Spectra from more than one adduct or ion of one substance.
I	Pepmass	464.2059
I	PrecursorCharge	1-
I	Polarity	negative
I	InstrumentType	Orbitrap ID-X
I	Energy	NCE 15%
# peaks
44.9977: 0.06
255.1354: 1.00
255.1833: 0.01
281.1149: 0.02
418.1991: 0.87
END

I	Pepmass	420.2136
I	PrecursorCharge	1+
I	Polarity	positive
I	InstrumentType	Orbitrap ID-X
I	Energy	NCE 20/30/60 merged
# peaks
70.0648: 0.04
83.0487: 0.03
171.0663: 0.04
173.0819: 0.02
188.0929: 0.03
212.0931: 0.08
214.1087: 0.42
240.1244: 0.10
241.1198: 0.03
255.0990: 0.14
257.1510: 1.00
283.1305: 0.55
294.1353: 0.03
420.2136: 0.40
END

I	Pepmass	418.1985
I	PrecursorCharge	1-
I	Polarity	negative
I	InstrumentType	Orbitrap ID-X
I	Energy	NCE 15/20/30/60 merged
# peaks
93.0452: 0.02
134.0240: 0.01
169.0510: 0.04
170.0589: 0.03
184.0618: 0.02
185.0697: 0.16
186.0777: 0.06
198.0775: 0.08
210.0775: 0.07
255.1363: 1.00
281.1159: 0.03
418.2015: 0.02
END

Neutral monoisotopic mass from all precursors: 419.2077 from 464.2059 as [M+HCOO]-; 419.2063 from 420.2136 as [M+H]+; 419.2058 from 418.1985 as [M-H]-.
- MolecularFormula: C22H25N7O2
- MS2 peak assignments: from the [M+H]+ precursor, 283.1305 C14H15N6O+, 257.1510 C13H17N6+, 255.0990 C12H11N6O+, 240.1244 C13H14N5+, 214.1087 C11H12N5+
- Structure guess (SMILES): CCOc1ccccc1NC(=O)N1CCN(c2ccc(Nc3cccnc3)nn2)CC1
